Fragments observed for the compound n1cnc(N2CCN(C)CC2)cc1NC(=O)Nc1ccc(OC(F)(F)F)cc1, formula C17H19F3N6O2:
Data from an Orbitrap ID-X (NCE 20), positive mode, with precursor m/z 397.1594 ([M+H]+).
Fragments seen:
High (>30%): 220.119,397.158
Mid (5-30%): 137.082,163.061,194.140,340.101
